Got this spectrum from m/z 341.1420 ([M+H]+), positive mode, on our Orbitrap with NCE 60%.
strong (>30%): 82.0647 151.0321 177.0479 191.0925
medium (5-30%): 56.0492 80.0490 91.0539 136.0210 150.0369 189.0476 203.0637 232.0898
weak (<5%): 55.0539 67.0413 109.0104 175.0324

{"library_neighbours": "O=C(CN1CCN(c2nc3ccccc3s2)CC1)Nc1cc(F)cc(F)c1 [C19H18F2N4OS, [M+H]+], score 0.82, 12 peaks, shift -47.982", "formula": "C18H20N4OS"}
